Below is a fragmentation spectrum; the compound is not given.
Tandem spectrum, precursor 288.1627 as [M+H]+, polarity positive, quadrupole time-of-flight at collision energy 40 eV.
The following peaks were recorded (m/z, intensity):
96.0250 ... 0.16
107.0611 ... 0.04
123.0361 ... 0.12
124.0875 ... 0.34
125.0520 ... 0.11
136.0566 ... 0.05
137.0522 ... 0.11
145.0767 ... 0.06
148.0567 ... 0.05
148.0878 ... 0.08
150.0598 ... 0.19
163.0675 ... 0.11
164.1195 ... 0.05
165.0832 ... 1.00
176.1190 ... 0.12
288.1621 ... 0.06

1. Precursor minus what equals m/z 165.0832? C6H9N3
2. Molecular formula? C15H18FN5
3. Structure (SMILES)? Cc1cc(NC2CCN(c3ncccc3F)C2)nc(C)n1
